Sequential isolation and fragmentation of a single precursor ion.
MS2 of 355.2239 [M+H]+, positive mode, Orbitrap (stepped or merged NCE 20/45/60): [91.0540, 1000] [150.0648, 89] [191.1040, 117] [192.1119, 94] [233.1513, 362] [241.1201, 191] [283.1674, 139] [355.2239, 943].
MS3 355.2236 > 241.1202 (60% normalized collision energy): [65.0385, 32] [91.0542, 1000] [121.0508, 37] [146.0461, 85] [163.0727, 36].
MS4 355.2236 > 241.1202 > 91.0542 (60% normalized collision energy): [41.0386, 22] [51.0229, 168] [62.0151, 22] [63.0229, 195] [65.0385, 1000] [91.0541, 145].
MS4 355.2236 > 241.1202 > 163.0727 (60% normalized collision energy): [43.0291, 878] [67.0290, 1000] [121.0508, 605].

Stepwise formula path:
C19H27N6O+ -(C7H14O)-> C12H13N6+ -(C5H6N6)-> C7H7+
1. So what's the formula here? C19H26N6O
2. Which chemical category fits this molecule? Purines and purine derivatives
3. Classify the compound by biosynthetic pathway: Alkaloids; Pseudoalkaloids
4. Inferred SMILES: CCC(CO)Nc1nc(NCc2ccccc2)c2ncn(C(C)C)c2n1
5. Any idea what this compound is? roscovitine
